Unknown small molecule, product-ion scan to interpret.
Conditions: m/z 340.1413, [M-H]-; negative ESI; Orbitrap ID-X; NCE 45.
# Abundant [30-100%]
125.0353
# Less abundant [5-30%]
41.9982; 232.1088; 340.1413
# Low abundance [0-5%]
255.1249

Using [M-H]-, the arithmetic 340.1413 + 1.0073 gives 341.1486 Da for M.
Candidates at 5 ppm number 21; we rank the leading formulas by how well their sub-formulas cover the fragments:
C17H19N5O3 -0.6 ppm, 100%
C12H20ClN9O +1.9 ppm, 100%
C11H20N9O2P +2.4 ppm, 100%
Tie-break: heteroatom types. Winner C17H19N5O3 (-0.6 ppm, RDBE 11); runner-up C12H20ClN9O needs more element kinds.
Going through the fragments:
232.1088 C12H14N3O2-, loss of C5H4N2O
41.9982 CNO-, loss of C16H18N4O2; cyanate
Taken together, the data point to N-(3-(furan-2-yl)-1-(4-methyl-6-oxo-1,6-dihydropyrimidin-2-yl)-1H-pyrazol-5-yl)pivalamide (C17H19N5O3; c1(-c2cc(NC(=O)C(C)(C)C)n(-c3nc(=O)cc(C)[nH]3)n2)ccco1).
